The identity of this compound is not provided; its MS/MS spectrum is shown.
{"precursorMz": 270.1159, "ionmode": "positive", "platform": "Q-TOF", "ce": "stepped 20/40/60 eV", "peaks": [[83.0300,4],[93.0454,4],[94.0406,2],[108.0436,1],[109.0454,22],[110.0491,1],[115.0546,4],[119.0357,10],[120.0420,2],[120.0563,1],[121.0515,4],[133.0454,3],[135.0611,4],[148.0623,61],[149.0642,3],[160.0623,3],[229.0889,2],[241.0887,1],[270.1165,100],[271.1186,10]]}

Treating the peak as [M+H]+ leaves a neutral of 270.1159 - 1.0073 = 269.1086 Da.
Neutral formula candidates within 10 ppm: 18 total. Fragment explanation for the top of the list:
C11H13F2N5O -0.7 ppm, 89%
C13H17ClFN3 -3.3 ppm, 33%
C14H12FN5 +3.5 ppm, 91%
C13H16FNO4 +8.5 ppm, 32%
C11H16FN5S -9.0 ppm, 89%
Given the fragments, C14H12FN5 is the most plausible formula (+3.5 ppm; RDBE 11).
Product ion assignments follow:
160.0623 C7H6N5+, loss of C7H7F
148.0623 C6H6N5+, loss of C8H7F
135.0611 C9H8F+, loss of C5H5N5
121.0515 C5H5N4+, loss of C9H8FN
119.0357 C5H3N4+, loss of C9H10FN
115.0546 C9H7+, loss of C5H6FN5
109.0454 C7H6F+, loss of C7H7N5; fluorobenzyl
Fragment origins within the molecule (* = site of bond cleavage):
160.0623 *CN(C*)c1ncnc2[nH]ncc12
135.0611 *CC(C*)c1ccccc1F
121.0515 *c1ncnc2[nH]ncc12
119.0357 *c1ncnc2[nH]ncc12
The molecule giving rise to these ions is Fc1ccccc1C1CN(c2ncnc3[nH]ncc23)C1 (C14H12FN5).
